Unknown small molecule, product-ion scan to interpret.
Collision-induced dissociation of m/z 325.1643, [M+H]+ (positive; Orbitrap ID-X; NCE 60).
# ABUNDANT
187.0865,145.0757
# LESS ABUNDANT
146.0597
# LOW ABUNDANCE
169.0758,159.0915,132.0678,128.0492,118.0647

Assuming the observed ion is [M+H]+, M is 325.1643 - 1.0073 = 324.1570 Da.
Elemental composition C18H20N4O2 (-4.9 ppm, RDBE 11), picked from 18 formulas within 5 ppm.
How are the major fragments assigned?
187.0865 C11H11N2O+, loss of C7H10N2O
159.0915 C10H11N2+, loss of C8H10N2O2
145.0757 C9H9N2+, loss of C9H12N2O2
132.0678 C8H8N2+, loss of C10H13N2O2
Fragment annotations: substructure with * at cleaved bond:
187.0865 *Cn1ccc2c(NC(C)=O)cccc21
145.0757 *Cn1ccc2c(N*)cccc21
132.0678 *Nc1cccc2c1ccn2*
This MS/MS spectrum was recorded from CC(=O)Nc1cccc2c1ccn2CC(=O)NCCn1cccc1, which has the formula C18H20N4O2.
